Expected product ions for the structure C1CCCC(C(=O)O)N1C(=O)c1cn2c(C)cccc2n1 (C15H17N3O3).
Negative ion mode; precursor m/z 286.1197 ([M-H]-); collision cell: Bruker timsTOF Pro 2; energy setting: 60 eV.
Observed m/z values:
Minor, <5%: 104.0499 [C7H6N-] / 135.0703 | Moderate, 5-30%: 90.0339 [C6H4N-] / 106.0531 / 117.0454 [C7H5N2-] / 130.0539 [C8H6N2-] | Major, >30%: 129.0457 [C8H5N2-] / 131.0612 [C8H7N2-] / 157.0413 [C9H5N2O-]
